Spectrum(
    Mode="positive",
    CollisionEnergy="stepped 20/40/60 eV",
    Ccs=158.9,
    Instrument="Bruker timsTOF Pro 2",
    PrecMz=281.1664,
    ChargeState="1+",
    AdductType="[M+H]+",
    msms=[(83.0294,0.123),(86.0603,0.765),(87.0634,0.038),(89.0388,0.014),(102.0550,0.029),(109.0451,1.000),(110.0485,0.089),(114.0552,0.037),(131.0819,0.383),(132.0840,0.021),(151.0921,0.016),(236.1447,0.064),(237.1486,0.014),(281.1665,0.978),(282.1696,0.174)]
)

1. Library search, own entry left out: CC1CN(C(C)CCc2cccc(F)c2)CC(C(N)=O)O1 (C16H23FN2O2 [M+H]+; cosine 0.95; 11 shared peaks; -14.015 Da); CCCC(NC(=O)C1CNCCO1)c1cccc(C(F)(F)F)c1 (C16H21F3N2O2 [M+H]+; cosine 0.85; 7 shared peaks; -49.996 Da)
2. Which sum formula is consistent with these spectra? C15H21FN2O2
3. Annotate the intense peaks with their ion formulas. 236.1447 C14H19FNO+, 131.0819 C5H11N2O2+, 114.0552 C5H8NO2+, 109.0451 C7H6F+, 86.0603 C4H8NO+
4. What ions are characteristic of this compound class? 109.0451 = fluorobenzyl
5. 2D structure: CC(CCc1cccc(F)c1)N1CCOC(C(N)=O)C1
